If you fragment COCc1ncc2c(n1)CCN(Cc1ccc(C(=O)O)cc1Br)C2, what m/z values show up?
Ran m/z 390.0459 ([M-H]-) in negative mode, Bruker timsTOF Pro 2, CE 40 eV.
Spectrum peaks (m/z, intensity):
# mz	Rel. Int.	Annotation
78.9189	100	Br-
149.0720	26	C8H9N2O-
176.0829	7	C9H10N3O-
161.0713	2	C9H9N2O-
